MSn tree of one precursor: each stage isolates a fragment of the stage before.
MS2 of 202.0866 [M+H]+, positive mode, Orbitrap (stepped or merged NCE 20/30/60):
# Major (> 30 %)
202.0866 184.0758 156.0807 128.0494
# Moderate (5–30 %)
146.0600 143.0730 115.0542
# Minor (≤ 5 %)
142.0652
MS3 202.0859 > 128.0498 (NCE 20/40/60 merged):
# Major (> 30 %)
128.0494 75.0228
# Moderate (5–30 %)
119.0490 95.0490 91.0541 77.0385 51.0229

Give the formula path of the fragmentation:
C12H12NO2+ -(C3H6O2)-> C9H6N+
{"formula": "C12H11NO2", "smiles": "O=C(O)CCc1ccc2ccccc2n1", "name": "2-quinolinepropanoic acid"}
